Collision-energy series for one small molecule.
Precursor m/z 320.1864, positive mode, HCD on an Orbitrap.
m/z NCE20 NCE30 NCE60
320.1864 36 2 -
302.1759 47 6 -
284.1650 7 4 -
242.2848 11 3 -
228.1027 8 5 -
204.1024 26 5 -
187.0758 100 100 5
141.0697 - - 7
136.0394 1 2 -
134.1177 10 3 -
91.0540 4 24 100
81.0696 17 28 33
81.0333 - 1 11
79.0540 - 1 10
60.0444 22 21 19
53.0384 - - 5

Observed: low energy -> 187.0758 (C12H11O2+) base peak; high energy -> 91.0540 (C7H7+) base peak.
1. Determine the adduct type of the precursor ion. [M+H-H2O]+
2. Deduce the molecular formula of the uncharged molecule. C18H27NO5
3. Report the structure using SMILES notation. OC(CC(=O)Cc1ccccc1)CC(=O)NC(CO)CC(C)(C)O
